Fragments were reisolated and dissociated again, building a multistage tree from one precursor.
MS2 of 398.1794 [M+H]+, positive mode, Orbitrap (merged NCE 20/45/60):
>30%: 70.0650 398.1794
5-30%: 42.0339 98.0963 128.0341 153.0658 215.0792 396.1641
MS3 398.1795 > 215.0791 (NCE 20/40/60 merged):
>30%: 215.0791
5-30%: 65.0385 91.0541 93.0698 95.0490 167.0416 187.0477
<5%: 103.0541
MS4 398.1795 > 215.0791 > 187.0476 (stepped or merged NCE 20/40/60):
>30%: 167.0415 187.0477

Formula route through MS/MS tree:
C18H23F3N5O2+ -(C8H13N3O2)-> C10H10F3N2+ -(C2H4)-> C8H6F3N2+
Formula: C18H22F3N5O2
Smiles: c1(C)cnc(C(=O)N2CCn3c(C(F)(F)F)nc(C4CCN(C)CC4)c3C2)o1
